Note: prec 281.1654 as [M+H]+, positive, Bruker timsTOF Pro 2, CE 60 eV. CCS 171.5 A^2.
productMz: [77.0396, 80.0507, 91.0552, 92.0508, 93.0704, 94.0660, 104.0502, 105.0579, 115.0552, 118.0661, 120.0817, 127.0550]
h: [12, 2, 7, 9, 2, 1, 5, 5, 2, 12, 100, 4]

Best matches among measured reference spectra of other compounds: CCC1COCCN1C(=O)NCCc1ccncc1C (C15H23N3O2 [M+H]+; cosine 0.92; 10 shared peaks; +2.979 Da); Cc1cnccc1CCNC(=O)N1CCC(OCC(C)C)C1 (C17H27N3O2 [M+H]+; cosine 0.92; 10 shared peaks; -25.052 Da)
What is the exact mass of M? 280.1576
Formulas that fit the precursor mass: C18H20N2O (+2.0 ppm), C8H18F2N8O (+3.4 ppm), C16H25O2P (-3.9 ppm), C10H24N4O3S (+4.3 ppm), C13H20F4N2 (+6.6 ppm); 14 CHNOPSFCl formulas within 10 ppm
Identify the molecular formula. C18H20N2O
Which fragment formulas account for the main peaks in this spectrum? 127.0550 C10H7+; 120.0817 C8H10N+; 118.0661 C8H8N+; 105.0579 C7H7N+; 104.0502 C7H6N+; 92.0508 C6H6N+; 91.0552 C7H7+; 77.0396 C6H5+
Compound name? (1S,2S)-N-[2-(3-methylpyridin-4-yl)ethyl]-2-phenylcyclopropane-1-carboxamide
Proposed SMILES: Cc1cnccc1CCNC(=O)C1CC1c1ccccc1
